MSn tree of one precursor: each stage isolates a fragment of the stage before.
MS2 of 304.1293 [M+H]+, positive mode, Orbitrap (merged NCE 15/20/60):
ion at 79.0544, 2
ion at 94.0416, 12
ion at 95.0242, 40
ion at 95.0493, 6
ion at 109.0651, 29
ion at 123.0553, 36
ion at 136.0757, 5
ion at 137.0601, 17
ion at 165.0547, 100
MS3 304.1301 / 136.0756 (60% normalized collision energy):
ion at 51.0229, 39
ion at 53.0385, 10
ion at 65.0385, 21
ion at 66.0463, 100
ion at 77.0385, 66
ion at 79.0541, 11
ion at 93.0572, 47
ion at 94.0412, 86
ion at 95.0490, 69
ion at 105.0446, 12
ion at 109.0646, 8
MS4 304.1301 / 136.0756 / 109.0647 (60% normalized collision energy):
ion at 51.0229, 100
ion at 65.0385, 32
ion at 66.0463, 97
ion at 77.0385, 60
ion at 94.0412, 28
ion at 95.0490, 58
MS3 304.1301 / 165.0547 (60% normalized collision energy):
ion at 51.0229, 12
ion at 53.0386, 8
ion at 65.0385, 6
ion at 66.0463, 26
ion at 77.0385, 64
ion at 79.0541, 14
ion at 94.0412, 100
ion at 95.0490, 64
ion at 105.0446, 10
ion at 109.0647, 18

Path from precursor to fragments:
C15H18N3O4+, minus C7H8N2O3 gives C8H10NO+, minus CHN gives C7H9O+
C15H18N3O4+, minus C6H9N3O gives C9H9O3+
Formula	C15H17N3O4
Smiles	CCn1cc(C(=O)NC(C(=O)O)c2ccc(OC)cc2)cn1
